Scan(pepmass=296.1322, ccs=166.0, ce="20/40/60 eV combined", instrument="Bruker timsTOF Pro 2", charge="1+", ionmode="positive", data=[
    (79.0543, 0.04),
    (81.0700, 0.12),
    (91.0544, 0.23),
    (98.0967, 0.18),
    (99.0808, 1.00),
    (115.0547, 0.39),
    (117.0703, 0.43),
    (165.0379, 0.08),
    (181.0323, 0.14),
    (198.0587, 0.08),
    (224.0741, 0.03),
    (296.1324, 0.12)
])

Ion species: [M+H]+
exact_mass_neutral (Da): 295.1242
Identify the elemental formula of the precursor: C15H22NO3S+
Exercise: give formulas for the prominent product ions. 117.0703 C9H9+; 115.0547 C9H7+; 99.0808 C6H11O+; 98.0967 C6H12N+; 91.0544 C7H7+
Assignment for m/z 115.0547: C9H7+
m/z 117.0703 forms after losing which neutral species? C6H13NO3S
What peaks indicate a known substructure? 91.0544 = benzyl/tropylium
What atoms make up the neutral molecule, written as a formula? C15H21NO3S
From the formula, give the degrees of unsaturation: 6
Functional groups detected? sulfonamide; benzene ring
In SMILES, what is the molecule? CC(NS(=O)(=O)c1ccc2c(c1)CCC2)C1CCCO1
Name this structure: N-[1-(oxolan-2-yl)ethyl]-2,3-dihydro-1H-indene-5-sulfonamide
